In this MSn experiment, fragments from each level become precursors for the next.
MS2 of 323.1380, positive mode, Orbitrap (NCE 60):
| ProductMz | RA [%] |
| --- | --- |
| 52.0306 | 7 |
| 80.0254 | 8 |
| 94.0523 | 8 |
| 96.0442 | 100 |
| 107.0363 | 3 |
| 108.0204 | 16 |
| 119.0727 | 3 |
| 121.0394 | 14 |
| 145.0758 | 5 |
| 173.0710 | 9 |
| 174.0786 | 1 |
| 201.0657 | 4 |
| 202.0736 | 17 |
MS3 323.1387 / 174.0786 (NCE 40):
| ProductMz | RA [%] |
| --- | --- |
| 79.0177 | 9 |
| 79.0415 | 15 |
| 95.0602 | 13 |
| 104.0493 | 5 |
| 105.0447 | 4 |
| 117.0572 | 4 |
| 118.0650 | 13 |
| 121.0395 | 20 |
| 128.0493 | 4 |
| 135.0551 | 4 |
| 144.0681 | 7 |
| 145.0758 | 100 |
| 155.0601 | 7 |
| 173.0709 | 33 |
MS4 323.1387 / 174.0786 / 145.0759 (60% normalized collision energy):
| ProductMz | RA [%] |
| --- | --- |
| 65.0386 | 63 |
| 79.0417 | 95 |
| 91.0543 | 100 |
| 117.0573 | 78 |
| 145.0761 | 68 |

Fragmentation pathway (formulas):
C19H19N2O3+, minus C9H9O2 gives C10H10N2O+, minus CHO gives C9H9N2+
Which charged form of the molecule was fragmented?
[M+H]+
Best-fit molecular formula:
C19H18N2O3
Top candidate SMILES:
Cc1ccc(C)c(OCc2ccc(C(=O)Nc3ccncc3)o2)c1
Exam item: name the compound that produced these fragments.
5-[(2,5-dimethylphenoxy)methyl]-N-(4-pyridinyl)-2-furamide
